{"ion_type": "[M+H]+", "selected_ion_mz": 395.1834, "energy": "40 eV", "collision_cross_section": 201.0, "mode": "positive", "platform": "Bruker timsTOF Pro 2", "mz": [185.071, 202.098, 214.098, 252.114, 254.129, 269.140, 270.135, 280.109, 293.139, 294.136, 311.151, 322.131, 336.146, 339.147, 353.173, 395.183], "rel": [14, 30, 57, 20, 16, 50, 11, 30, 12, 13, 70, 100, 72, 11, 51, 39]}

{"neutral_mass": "394.1753", "fragments": "336.146 C18H18N5O2+, 322.131 C17H16N5O2+, 311.151 C17H19N4O2+", "formula": "C20H22N6O3", "rdbe": "13", "smiles": "COc1ccc(-c2nccc(N3CCC(NC(C)=O)(c4nc(C)no4)C3)n2)cc1"}
